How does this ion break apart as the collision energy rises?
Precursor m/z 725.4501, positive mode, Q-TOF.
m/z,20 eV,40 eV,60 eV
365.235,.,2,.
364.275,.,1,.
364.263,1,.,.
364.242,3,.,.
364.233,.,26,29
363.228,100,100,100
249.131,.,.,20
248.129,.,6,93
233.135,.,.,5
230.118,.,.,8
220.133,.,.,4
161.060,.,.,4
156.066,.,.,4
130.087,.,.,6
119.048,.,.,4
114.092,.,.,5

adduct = [2M+H]+
formula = C20H30N2O4
smiles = CC1CN(Cc2ccc(C(=O)N3CC(C)OC(CO)C3)cc2)CC(C)O1
